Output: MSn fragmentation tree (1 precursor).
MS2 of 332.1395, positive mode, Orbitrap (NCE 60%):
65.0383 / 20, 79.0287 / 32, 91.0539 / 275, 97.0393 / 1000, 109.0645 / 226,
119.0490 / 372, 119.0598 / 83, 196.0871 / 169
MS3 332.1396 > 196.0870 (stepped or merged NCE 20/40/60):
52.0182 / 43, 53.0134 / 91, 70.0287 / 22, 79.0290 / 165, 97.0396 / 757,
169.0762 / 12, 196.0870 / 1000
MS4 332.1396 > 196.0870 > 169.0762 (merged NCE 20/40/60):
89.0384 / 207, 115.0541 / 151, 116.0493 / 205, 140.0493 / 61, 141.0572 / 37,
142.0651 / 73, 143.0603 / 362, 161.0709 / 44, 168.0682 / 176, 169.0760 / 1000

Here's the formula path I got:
C20H18N3O2+ -(C8H8O2)-> C12H10N3+ -(CHN)-> C11H9N2+
ADDUCT: [M+H]+
FORMULA: C20H17N3O2
SMILES: Cc1cccc(C(=O)N(C(=O)c2cccc(C)c2)c2ncccn2)c1
